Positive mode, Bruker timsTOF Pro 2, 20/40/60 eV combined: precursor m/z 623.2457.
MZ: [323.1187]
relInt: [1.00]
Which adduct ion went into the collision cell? [2M+Na]+
Uncharged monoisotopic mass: 300.1285
Neutral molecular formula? C14H18F2N2O3
